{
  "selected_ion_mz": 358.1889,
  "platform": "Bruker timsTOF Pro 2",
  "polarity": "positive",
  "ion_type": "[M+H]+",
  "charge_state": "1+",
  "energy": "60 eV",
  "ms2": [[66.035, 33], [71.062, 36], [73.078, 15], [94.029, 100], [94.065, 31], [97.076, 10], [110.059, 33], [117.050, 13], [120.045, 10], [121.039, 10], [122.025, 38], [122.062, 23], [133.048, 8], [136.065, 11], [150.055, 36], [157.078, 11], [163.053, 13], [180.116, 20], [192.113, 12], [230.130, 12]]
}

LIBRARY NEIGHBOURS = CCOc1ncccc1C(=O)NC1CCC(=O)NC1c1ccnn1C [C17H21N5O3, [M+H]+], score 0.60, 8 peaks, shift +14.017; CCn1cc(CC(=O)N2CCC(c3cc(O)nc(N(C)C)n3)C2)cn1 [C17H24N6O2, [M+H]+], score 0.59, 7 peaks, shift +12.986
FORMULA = C18H23N5O3
SMILES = N1(C(=O)c2ccnc(OCC)c2)CCC(c2cc(O)nc(N(C)C)n2)C1
